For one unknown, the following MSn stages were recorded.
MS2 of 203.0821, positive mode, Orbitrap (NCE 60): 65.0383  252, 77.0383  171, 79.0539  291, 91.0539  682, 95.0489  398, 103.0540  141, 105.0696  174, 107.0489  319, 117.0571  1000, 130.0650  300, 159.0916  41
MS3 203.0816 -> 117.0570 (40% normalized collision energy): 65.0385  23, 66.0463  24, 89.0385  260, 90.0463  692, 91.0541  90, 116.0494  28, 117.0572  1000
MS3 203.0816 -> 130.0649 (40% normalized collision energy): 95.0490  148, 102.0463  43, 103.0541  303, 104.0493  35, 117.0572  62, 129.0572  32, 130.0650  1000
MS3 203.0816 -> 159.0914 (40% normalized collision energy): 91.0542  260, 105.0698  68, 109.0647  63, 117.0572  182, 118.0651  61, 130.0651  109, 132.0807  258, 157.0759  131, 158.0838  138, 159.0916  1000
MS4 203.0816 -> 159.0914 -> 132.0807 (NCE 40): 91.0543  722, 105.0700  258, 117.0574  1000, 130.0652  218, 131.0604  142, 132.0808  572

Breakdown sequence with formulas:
C11H11N2O2+ -(CO2)-> C10H11N2+ -(CHN)-> C9H10N+
Adduct	[M+H]+
Formula	C11H10N2O2
Smiles	Cc1cc(C(=O)O)ccc1-n1cccn1
